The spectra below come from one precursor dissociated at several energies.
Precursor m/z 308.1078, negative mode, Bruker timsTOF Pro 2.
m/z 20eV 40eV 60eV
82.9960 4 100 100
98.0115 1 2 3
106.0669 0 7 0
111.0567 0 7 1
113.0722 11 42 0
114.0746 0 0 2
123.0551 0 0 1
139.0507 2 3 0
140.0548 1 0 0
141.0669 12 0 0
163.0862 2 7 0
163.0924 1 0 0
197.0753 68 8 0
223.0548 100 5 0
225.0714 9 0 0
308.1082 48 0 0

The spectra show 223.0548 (C10H11N2O2S-) as the strongest signal at low energy, with 82.9960 (C4H3S-) taking its place at high energy.
ADDUCT: [M-H]-
FRAGMENTS: 223.0548 C10H11N2O2S-, 197.0753 C9H13N2OS-, 141.0669 C6H9N2O2-, 113.0722 C5H9N2O-, 82.9960 C4H3S-
FORMULA: C14H19N3O3S
NAME: N-(prop-2-en-1-yl)-N'-({[1-(thiophen-2-yl)propyl]carbamoyl}methyl)ethanediamide
SMILES: O=C(CNC(=O)C(=O)NCC=C)NC(CC)c1cccs1
